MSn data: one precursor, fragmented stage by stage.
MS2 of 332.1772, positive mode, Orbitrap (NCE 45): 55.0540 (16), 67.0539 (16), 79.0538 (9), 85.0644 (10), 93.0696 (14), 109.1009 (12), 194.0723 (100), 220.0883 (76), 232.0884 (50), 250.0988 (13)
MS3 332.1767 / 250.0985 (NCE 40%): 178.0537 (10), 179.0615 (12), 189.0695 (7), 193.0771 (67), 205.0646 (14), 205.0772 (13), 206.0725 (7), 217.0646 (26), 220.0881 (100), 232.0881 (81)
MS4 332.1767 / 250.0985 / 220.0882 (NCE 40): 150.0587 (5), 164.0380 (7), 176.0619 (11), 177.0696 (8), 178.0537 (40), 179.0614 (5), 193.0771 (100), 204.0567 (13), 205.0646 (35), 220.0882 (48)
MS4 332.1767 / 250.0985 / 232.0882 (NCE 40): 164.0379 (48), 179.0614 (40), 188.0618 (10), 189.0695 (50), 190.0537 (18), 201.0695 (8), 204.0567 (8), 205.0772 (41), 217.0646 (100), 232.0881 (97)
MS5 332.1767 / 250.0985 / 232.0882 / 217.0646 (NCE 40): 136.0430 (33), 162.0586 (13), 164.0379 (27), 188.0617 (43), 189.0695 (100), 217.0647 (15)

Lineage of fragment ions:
C18H23FN3O2+, minus C6H10 gives C12H13FN3O2+, minus CH2O gives C11H11FN3O+
C18H23FN3O2+, minus C6H10 gives C12H13FN3O2+, minus H2O gives C12H11FN3O+, minus CH3 gives C11H8FN3O+
Question: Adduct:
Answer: [M+H]+
Question: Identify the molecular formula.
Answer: C18H22FN3O2
Question: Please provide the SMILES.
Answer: COc1ccc2c(NC3CCOC4(CCCC4)C3)ncnc2c1F
